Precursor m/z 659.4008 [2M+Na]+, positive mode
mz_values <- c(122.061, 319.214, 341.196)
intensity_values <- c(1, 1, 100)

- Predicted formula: C17H26N4O2
- Putative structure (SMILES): Cc1ccc(C(=O)N2CCN(C(=O)N3CCCCC3)CC2)n1C
- Instrument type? Bruker timsTOF Pro 2
- Which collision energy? 40 eV
- Collision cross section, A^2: 253.7
